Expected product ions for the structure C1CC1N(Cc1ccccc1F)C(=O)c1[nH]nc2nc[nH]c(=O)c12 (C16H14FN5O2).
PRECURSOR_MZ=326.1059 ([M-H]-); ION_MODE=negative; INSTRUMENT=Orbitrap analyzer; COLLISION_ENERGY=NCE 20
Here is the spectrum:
[326.1059, 100] [C16H13FN5O2-]; [135.0306, 10] [C5H3N4O-]; [306.0989, 7] [C16H12N5O2-]; [251.0574, 4] [C13H7N4O2-]; [69.0201, 2]
